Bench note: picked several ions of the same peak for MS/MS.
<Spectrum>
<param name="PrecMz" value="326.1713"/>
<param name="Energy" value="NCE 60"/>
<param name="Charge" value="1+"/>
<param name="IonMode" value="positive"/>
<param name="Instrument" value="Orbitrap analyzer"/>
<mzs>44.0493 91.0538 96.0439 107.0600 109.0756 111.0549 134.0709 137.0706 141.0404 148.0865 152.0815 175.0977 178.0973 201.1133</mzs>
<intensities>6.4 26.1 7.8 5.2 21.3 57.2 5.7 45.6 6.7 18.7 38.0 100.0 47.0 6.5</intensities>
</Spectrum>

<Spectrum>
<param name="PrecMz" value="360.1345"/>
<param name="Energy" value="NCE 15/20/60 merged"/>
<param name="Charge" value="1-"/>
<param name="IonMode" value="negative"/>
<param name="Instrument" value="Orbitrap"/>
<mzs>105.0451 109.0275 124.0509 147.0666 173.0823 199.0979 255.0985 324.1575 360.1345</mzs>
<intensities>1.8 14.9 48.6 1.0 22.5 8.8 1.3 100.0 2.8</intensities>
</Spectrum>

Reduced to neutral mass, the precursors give 325.1640 from 326.1713 as [M+H]+, 325.1651 from 360.1345 as [M+Cl]-.
Question: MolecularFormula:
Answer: C16H19N7O
Question: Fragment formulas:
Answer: from the [M+Cl]- precursor, 324.1575 C16H18N7O-; 199.0979 C11H11N4-; 173.0823 C9H9N4-; 124.0509 C5H6N3O-
Question: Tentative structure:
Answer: c1c(OC)ncnc1N1CCN(c2ncnc3cc(C)[nH]c23)CC1
